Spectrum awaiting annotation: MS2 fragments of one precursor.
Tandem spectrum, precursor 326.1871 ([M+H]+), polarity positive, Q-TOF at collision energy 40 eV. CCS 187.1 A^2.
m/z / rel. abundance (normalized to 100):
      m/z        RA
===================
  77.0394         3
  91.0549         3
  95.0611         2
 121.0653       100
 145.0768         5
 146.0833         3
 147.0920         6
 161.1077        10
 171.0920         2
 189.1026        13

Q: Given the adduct [M+H]+, what is the neutral mass? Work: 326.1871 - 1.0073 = 325.1798 Da.
Neutral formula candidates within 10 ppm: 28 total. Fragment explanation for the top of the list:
C16H24FN3O3 -1.1 ppm, 88%
C19H23N3O2 +2.4 ppm, 89%
C12H20FN9O +7.2 ppm, 89%
C16H27N3O2S -7.9 ppm, 88%
Fragment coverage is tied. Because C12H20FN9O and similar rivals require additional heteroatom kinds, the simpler C19H23N3O2 is chosen (+2.4 ppm; RDBE 10).
So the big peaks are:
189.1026 C11H13N2O+, loss of C8H11NO
161.1077 C10H13N2+, loss of C9H11NO2
147.0920 C9H11N2+, loss of C10H13NO2
145.0768 C9H9N2+, loss of C10H15NO2
121.0653 C8H9O+, loss of C11H15N3O
Hence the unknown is C(NC(=O)C1C2CCC1(c1ccnn1C)C2)c1ccc(O)c(C)c1, corresponding to C19H23N3O2.
